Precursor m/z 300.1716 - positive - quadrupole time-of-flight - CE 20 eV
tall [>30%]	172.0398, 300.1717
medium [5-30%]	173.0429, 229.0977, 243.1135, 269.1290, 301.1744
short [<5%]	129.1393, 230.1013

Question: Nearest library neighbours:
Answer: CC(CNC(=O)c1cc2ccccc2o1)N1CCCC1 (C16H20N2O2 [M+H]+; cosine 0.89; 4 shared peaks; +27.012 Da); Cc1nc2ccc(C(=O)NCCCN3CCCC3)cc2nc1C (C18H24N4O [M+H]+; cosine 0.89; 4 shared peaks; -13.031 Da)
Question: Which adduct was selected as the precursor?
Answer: [M+H]+
Question: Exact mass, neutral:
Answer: 299.1634
Question: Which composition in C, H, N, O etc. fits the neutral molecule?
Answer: C17H21N3O2
Question: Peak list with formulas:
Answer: 243.1135 C14H15N2O2+; 229.0977 C13H13N2O2+; 172.0398 C10H6NO2+
Question: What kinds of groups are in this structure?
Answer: amide; tertiary amine; benzene ring; pyridine; piperazine
Question: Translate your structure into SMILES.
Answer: CC1CN(C(=O)c2cccc3ccc(O)nc23)CC(C)N1C
Question: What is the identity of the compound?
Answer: 8-[(3R,5S)-3,4,5-trimethylpiperazine-1-carbonyl]quinolin-2-ol
